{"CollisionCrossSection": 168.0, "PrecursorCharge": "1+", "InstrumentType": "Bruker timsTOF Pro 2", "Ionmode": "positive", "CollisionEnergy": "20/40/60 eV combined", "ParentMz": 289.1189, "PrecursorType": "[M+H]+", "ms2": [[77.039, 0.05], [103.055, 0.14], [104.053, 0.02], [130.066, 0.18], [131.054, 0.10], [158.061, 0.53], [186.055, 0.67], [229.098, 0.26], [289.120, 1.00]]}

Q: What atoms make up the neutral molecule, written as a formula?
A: C15H16N2O4
Q: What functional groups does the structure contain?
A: ester; amide; methoxy; pyridine; furan
Q: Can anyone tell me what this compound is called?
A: methyl (2S)-2-{[6-(furan-2-yl)-2-methylpyridin-3-yl]formamido}propanoate
Q: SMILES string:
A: COC(=O)C(C)NC(=O)c1ccc(-c2ccco2)nc1C
